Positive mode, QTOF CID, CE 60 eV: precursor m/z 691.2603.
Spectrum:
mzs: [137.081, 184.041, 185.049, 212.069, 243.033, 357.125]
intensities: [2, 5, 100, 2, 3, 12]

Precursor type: [2M+Na]+. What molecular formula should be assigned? C17H22N2O3S. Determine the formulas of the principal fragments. 357.125 C17H22N2NaO3S+, 184.041 C6H11NNaO2S+. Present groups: amide; benzene ring. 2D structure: Cc1ccc(-c2nc(CS(=O)CC(=O)NCC(C)C)co2)cc1.
